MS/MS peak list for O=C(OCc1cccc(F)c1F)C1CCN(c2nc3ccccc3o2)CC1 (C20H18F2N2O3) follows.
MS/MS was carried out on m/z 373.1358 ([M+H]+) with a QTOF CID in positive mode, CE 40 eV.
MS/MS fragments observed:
BEGIN PEAKS
<127.0360, 100>
<133.0525, 3>
<134.0479, 7>
<146.0607, 5>
<147.0559, 11>
<147.0683, 4>
<148.0636, 5>
<160.0638, 4>
<161.0712, 6>
<173.0711, 5>
<174.0790, 4>
<187.0874, 4>
<201.1029, 26>
<229.0976, 3>
<231.0767, 4>
<245.0929, 4>
<246.1002, 39>
<373.1352, 6>
END PEAKS
CCS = 181.6
